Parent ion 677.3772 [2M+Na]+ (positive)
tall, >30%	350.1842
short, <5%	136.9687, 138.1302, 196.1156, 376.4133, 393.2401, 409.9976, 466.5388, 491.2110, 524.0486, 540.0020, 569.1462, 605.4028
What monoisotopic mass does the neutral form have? 327.1947. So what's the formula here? C19H25N3O2. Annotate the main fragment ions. 350.1842 C19H25N3NaO2+. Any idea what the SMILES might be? CC1OCCCC1C(=O)Nc1cc(-c2ccccc2)nn1C(C)C. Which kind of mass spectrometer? Bruker timsTOF Pro 2. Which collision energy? 40 eV. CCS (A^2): 267.4.
